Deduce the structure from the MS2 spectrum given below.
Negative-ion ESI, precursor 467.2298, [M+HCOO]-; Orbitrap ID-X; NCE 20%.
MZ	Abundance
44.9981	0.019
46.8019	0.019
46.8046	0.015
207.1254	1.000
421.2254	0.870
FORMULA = C24H30N4O3
SMILES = CC(=O)Nc1cn[nH]c1C1CCCN(C(=O)Cc2coc3cc(C)c(C(C)C)cc23)C1
